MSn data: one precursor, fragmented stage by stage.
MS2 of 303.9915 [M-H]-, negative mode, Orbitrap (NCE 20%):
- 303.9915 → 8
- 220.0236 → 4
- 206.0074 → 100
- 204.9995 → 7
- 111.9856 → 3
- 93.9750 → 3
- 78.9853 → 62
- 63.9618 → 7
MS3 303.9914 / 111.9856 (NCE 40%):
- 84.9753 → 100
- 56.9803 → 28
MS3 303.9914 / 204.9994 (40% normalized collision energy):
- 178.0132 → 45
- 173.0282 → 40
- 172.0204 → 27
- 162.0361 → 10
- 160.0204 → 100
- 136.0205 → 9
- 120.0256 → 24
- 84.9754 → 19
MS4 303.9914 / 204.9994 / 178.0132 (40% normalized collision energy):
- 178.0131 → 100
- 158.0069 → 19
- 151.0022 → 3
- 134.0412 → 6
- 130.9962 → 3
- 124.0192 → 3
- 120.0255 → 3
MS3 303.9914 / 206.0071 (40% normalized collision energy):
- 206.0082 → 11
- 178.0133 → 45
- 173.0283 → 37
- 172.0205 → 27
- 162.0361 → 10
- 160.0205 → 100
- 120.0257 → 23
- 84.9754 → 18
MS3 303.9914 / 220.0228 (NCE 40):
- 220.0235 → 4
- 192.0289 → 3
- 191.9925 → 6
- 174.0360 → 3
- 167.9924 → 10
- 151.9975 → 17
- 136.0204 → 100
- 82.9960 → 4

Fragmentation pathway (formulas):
C11H8F2NO3S2-, minus CH4FO2S gives C10H4FNOS-
C11H8F2NO3S2-, minus CH3FO2S gives C10H5FNOS-
{"formula": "C11H9F2NO3S2", "smiles": "CS(=O)(=O)Nc1sccc1Oc1ccc(F)cc1F"}
